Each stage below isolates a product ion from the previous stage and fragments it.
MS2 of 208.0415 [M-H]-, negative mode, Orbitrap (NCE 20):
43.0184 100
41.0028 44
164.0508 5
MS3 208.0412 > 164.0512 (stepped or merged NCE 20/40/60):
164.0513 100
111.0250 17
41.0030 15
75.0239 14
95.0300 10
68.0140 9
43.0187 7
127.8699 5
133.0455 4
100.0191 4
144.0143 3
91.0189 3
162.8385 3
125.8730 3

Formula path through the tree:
C10H7FNO3- -(CO2)-> C9H7FNO-
FORMULA	C10H8FNO3
SMILES	O=C(O)C1CC(c2cccc(F)c2)=NO1
